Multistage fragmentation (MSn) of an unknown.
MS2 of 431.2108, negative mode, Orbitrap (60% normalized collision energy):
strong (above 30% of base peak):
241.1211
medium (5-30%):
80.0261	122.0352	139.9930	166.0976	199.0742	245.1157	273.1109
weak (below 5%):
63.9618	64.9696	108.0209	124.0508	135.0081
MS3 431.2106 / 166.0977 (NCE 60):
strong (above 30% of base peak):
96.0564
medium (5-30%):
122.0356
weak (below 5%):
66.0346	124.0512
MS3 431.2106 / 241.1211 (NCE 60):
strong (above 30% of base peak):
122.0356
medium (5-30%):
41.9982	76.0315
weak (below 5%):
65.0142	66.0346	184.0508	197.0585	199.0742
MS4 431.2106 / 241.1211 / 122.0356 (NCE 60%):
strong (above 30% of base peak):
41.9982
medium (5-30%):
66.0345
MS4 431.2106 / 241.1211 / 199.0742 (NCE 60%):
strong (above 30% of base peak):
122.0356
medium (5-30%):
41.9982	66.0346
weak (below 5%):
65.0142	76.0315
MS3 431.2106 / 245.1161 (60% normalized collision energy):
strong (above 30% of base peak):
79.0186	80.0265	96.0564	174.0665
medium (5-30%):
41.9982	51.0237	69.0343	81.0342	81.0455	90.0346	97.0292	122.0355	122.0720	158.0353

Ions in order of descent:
C22H31N4O3S-, minus C14H19NO2S gives C8H12N3O-
C22H31N4O3S-, minus C8H16NO2S gives C14H15N3O-, minus C9H11 gives C5H4N3O-
C22H31N4O3S-, minus C8H16NO2S gives C14H15N3O-, minus C3H6 gives C11H9N3O-
Adduct: [M-H]-
Formula: C22H32N4O3S
Smiles: CCN(C1CCCCC1)S(=O)(=O)c1ccc(C(=O)Nc2cc(C)nn2C(C)C)cc1
